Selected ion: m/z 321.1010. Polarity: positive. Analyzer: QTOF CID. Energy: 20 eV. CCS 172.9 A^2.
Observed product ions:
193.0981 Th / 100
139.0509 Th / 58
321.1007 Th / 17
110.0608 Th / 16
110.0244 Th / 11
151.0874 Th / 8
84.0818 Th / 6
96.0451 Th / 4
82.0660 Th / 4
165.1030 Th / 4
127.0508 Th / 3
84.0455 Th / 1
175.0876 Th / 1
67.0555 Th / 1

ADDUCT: [M+H]+
NEUTRAL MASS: 320.0928
CANDIDATE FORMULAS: C13H24Cl2F2S (-2.1 ppm), C13H20O7S (+2.3 ppm), C16H17ClN2O3 (+3.0 ppm), C9H14ClFN8O2 (+7.8 ppm), C21H17ClO (-9.6 ppm); 75 CHNOPSFCl formulas within 10 ppm
FORMULA: C16H17ClN2O3
SMILES: Cc1cc(C(=O)N2CCC(Oc3ccccc3Cl)CC2)no1
NAME: 4-(2-chlorophenoxy)-1-(5-methyl-1,2-oxazole-3-carbonyl)piperidine
